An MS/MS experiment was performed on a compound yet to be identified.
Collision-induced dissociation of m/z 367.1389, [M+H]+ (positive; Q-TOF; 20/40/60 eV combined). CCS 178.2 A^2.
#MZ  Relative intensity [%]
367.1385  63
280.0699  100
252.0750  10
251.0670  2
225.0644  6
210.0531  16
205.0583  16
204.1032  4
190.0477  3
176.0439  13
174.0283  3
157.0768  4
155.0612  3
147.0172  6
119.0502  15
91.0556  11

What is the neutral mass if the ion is [M+H]+? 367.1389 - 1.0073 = 366.1316 Da.
101 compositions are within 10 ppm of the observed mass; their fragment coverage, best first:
C14H18F4N4O3 +0.3 ppm, 99%
C12H15FN10O3 +1.0 ppm, 99%
C18H21F2N2O2P +2.1 ppm, 99%
C17H17F3N4O2 +3.4 ppm, 99%
C12H23FN6O2S2 +2.3 ppm, 97%
NOTE: C17H17F3N4O2 and C14H18F4N4O3 tie on coverage -> reporting C17H17F3N4O2 (+3.4 ppm, RDBE 10)
Assigned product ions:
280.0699 C13H9F3N3O+, loss of morpholine (C4H9NO)
252.0750 C12H9F3N3+, loss of C5H9NO2
204.1032 C12H14NO2+, loss of C5H4F3N3
176.0439 C6H5F3N3+, loss of C11H13NO2
174.0283 C6H3F3N3+, loss of C11H15NO2
147.0172 C5H2F3N2+, loss of C12H16N2O2
Substructures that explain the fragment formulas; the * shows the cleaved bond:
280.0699 *C(=O)c1cccc(CNc2nccc(C(F)(F)F)n2)c1
252.0750 *c1cccc(CNc2nccc(C(F)(F)F)n2)c1
204.1032 *Cc1cccc(C(=O)N2CCOCC2)c1
176.0439 *CNc1nccc(C(F)(F)F)n1
Spectrum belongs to N-{[3-(morpholine-4-carbonyl)phenyl]methyl}-4-(trifluoromethyl)pyrimidin-2-amine (C17H17F3N4O2); structure given as O=C(c1cccc(CNc2nccc(C(F)(F)F)n2)c1)N1CCOCC1.
